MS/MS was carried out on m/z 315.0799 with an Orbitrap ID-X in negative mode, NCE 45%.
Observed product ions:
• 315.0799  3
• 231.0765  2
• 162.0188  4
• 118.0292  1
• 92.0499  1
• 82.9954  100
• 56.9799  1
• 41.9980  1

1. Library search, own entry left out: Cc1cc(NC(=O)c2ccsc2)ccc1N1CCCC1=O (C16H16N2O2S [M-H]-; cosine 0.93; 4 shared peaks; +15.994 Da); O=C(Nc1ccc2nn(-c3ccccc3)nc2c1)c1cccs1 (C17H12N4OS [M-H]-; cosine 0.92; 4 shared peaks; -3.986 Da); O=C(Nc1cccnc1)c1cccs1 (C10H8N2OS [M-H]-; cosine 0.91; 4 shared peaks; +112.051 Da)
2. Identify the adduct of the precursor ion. [M-H]-
3. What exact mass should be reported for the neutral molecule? 316.0882
4. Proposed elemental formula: C16H16N2O3S
5. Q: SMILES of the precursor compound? O=C(Nc1ccc(C(=O)N2CCOCC2)cc1)c1cccs1
